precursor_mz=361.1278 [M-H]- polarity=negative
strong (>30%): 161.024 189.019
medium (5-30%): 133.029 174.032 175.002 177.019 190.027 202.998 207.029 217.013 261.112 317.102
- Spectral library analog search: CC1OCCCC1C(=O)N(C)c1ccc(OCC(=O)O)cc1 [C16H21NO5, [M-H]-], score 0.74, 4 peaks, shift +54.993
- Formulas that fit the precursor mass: C15H24ClFN4OS (+2.0 ppm), C13H29ClFN2O2PS (-2.5 ppm), C14H26Cl2F2N2O2 (+3.1 ppm), C19H22O7 (-4.1 ppm); 47 CHNOPSFCl formulas within 5 ppm
- Composition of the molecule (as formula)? C19H22O7
- Structure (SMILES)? CCCCCCOC(=O)c1cc(=O)c(O)c2c(O)c(O)c(OC)cc2c1
- Common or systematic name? CU-CPT22
- Instrument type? Orbitrap ID-X
- CE: NCE 60
